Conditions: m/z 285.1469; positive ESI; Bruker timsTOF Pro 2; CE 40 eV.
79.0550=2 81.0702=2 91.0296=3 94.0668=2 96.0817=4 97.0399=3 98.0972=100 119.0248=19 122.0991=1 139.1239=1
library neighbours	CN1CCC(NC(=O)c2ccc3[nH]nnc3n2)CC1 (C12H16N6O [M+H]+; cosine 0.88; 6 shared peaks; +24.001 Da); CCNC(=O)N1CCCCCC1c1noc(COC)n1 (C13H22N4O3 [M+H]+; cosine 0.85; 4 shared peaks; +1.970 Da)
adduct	[M+H]+
formula	C14H16N6O
precursor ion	C14H17N6O+
fragments	119.0248 C6H3N2O+, 98.0972 C6H12N+, 96.0817 C6H10N+
smiles	n1nccn1CC1CCN(C(=O)c2cc(C#N)c[nH]2)CC1
